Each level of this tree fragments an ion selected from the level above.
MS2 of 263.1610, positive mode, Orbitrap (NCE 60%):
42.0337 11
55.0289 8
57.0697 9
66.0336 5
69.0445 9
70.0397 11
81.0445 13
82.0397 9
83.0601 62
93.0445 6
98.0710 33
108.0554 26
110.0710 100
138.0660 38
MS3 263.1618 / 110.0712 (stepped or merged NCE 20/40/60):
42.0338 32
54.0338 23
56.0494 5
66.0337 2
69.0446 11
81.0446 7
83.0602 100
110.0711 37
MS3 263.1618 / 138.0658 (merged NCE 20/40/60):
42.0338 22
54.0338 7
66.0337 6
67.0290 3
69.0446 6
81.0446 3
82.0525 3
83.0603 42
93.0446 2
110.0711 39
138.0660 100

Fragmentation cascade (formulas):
C12H19N6O+, minus C7H11N3O gives C5H8N3+
C12H19N6O+, minus C6H11N3 gives C6H8N3O+
Adduct: [M+H]+
Formula: C12H18N6O
Smiles: Cc1cc(NC(=O)Cn2cncn2)n(C(C)(C)C)n1
